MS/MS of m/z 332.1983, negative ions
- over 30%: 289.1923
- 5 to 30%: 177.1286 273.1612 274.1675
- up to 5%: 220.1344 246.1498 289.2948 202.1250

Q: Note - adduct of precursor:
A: [M-H]-
Q: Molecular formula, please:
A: C18H27N3O3
Q: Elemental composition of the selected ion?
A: C18H26N3O3-
Q: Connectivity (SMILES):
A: CC(C)c1cc(C(=O)NC2CCN(C(N)=O)C2)c(O)c(C(C)C)c1
Q: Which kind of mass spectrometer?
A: Bruker timsTOF Pro 2
Q: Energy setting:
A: 40 eV
Q: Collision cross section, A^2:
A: 194.2
